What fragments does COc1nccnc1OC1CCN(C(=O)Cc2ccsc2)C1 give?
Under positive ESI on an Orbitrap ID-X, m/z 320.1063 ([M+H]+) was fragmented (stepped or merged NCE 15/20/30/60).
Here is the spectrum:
large (over 30%) at m/z 70.0648 [C4H8N+]; 194.0633 [C10H12NOS+].
medium (5 to 30%) at m/z 97.0102 [C5H5S+]; 127.0498 [C5H7N2O2+]; 320.1062 [C15H18N3O3S+].
small (up to 5%) at m/z 96.0440 [C5H6NO+]; 193.0771.
